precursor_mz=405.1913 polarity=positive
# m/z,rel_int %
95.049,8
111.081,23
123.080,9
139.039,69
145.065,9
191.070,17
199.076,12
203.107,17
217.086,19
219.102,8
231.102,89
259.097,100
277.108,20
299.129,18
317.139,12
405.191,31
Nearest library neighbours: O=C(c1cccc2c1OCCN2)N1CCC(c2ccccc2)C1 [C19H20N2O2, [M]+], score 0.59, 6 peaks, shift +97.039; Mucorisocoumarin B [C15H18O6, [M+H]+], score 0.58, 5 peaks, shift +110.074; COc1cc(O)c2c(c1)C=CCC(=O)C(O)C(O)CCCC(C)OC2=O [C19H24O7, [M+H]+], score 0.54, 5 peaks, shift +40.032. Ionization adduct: [M+H]+. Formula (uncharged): C22H28O7. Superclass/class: Organoheterocyclic compounds > Furofurans. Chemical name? Asteltoxin C. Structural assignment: COc1cc(=O)oc(C=CC=CC=CC2OC3OC(C)C(C)(O)C3(C)C2O)c1C. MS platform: Orbitrap ID-X. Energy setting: 30% (normalized).
